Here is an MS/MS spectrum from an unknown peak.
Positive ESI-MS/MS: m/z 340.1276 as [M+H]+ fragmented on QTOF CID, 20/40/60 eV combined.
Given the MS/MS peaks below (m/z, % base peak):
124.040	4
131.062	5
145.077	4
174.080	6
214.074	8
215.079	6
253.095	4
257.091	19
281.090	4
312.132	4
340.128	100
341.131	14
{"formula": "C16H16F3N3O2", "smiles": "c12ccccc1N(C(=O)c1oc(C)nc1C)CCN2CC(F)(F)F", "name": "1-(2,4-dimethyl-1,3-oxazole-5-carbonyl)-4-(2,2,2-trifluoroethyl)-1,2,3,4-tetrahydroquinoxaline"}
